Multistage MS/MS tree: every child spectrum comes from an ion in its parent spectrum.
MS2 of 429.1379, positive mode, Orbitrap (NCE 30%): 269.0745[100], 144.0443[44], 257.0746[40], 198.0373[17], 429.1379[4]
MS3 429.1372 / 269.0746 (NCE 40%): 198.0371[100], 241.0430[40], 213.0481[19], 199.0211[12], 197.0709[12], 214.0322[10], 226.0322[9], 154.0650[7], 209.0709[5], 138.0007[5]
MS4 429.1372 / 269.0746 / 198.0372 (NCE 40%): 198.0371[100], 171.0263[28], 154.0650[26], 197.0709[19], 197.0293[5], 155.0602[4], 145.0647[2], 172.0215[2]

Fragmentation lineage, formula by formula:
C24H21N4O2S+, minus C9H8N2O gives C15H13N2OS+, minus C3H5NO gives C12H8NS+
How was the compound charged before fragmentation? [M+H]+
Which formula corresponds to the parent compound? C24H20N4O2S
Assigned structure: CCN1C(=O)c2cccnc2Sc2cc(CNC(=O)c3cccc4[nH]ccc34)ccc21
Compound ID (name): N-[(6-ETHYL-5-OXO-5,6-DIHYDROPYRIDO[2,3-B][1,5]BENZOTHIAZEPIN-9-YL)METHYL]-1H-INDOLE-4-CARBOXAMIDE
